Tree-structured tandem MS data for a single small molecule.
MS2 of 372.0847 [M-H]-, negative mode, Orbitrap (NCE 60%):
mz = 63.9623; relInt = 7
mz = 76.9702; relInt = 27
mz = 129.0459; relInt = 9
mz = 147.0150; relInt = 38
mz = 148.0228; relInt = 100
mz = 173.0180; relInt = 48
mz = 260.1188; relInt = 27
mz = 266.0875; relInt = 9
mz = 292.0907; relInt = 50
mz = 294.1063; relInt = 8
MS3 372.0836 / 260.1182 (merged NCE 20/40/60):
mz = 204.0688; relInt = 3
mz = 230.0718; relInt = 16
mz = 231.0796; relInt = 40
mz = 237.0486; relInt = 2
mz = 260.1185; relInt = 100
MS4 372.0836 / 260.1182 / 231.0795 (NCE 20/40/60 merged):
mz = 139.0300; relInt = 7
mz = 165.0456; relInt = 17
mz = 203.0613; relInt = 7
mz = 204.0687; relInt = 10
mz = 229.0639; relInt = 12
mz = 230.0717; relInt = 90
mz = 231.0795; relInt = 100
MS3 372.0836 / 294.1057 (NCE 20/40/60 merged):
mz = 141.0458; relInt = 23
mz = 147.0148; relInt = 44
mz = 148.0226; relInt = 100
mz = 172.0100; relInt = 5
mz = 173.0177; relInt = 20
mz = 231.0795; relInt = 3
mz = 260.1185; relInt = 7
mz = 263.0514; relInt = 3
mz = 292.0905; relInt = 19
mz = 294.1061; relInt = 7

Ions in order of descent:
C18H18N3O2S2-, minus CH2O2S gives C17H16N3S-
Provide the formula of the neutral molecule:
C18H19N3O2S2
Please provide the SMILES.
CCCc1cc(-c2nc(-c3ccc(NS(C)(=O)=O)cc3)cs2)ccn1
